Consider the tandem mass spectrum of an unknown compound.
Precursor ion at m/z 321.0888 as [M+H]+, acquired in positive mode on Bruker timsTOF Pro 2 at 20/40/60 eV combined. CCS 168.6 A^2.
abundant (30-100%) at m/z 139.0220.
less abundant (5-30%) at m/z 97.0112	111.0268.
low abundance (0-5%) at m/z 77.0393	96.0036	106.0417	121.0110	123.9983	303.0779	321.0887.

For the [M+H]+ case the neutral comes to 321.0888 - 1.0073 = 320.0815 Da.
Of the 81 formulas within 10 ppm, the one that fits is C13H15F3N2O2S (+2.8 ppm, RDBE 6).
Fragment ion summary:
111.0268 C6H7S+, loss of C7H9F3N2O2
97.0112 C5H5S+, loss of C8H11F3N2O2
Fragment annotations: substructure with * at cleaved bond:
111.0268 *c1sccc1CC
97.0112 *Cc1ccsc1*
Pretty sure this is CCc1ccsc1C(=O)NC1CCN(CC(F)(F)F)C1=O - formula checks out as C13H15F3N2O2S.
